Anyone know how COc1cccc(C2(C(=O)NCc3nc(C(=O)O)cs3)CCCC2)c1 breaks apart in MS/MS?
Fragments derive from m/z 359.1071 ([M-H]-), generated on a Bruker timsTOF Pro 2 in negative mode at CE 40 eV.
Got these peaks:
      Mass  rel. int. assignment
================================
    70.984         37
    97.995          3
    98.979          2    C3HNOS-
   111.003         15   C4H3N2S-
   112.010         30   C4H4N2S-
   137.991          2  C5H2N2OS-
   138.997         15  C5H3N2OS-
   204.036          6
   219.060         17 C11H11N2OS-
   274.092        100
   300.094          9 C16H16N2O2S-
Collision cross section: 186.9
